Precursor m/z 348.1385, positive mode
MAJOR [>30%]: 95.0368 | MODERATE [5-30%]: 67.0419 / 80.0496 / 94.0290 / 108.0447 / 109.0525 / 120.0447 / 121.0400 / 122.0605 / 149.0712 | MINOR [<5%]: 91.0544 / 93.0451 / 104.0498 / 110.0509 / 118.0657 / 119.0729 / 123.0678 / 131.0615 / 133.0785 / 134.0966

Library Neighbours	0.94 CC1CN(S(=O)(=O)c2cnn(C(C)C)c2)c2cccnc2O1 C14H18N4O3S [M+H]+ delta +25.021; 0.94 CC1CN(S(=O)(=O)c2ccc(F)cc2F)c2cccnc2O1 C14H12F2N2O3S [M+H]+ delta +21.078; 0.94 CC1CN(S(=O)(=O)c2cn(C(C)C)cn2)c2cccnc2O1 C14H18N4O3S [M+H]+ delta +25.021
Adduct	[M+H]+
Formula	C17H21N3O3S
Fragments	149.0712 C8H9N2O+, 121.0400 C6H5N2O+, 109.0525 C6H7NO+, 108.0447 C6H6NO+, 95.0368 C5H5NO+, 94.0290 C5H4NO+, 80.0496 C5H6N+, 67.0419 C4H5N+
Groups	aniline nitrogen; sulfonamide; benzene ring; pyridine
Smiles	Cc1ccc(S(=O)(=O)N2CC(C)Oc3ncccc32)cc1N(C)C
Instrument	Bruker timsTOF Pro 2
Collision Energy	60 eV
Ccs	181.4
